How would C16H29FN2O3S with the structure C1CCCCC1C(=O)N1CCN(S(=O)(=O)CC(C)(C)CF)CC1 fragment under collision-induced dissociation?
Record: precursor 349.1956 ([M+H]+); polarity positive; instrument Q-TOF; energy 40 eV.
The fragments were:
83.0859: 100 [C6H11+]
85.0763: 7 [C4H9N2+]
86.0842: 8 [C4H10N2+]
87.0919: 13 [C4H11N2+]
175.1616: 2
239.1229: 25 [C9H20FN2O2S+]
